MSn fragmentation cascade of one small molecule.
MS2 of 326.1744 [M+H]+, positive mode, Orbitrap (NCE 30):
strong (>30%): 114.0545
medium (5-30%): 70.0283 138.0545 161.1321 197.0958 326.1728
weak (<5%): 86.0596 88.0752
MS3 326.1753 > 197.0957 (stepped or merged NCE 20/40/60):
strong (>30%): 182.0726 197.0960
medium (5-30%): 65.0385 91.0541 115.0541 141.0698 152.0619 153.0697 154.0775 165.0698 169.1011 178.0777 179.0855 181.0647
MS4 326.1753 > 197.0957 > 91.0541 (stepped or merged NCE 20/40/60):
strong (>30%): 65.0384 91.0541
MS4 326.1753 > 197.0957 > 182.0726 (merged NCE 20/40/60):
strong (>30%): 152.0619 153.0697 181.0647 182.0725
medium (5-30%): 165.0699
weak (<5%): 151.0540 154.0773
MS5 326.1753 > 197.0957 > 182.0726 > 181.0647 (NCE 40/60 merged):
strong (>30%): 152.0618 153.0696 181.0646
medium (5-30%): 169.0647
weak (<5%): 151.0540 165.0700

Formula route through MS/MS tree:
C20H24NO3+ -(C6H11NO2)-> C14H13O+ -(C7H6O)-> C7H7+
C20H24NO3+ -(C6H11NO2)-> C14H13O+ -(CH3)-> C13H10O+ -(H)-> C13H9O+
- Empirical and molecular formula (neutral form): C20H23NO3
- Can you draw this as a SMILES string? Cc1ccc(C(CC(=O)N2CCOCC2)c2ccccc2)c(O)c1
